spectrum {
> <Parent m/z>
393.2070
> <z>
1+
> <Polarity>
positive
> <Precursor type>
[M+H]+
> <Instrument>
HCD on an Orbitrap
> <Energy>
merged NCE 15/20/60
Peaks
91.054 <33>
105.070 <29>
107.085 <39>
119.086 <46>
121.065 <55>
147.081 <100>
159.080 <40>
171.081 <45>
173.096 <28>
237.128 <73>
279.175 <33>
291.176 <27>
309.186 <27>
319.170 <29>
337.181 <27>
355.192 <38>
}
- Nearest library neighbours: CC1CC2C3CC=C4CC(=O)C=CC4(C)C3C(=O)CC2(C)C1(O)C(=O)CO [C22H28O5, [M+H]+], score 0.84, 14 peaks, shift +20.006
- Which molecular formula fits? C22H29FO5
- What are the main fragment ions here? 237.128 C14H18FO2+, 147.081 C10H11O+, 121.065 C8H9O+
